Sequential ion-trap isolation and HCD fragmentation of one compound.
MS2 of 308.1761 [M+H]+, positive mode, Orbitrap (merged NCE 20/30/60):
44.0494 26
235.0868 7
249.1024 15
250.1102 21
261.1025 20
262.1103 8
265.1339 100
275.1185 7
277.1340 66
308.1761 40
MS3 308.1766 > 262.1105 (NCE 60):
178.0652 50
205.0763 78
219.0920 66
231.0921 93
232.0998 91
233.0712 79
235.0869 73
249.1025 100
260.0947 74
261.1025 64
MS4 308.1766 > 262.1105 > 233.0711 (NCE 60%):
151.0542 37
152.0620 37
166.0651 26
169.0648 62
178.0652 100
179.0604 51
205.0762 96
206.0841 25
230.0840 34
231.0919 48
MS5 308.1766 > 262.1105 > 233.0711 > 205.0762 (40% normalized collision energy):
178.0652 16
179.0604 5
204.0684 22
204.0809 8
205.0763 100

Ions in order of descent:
C19H22N3O+ -(C2H8N)-> C17H14N2O+ -(C2H5)-> C15H9N2O+ -(CO)-> C14H9N2+
formula: C19H21N3O
smiles: c1ccc2c(c1)CCn1c(C=O)cnc1C2=C1CCN(C)CC1
name: Alcaftadine
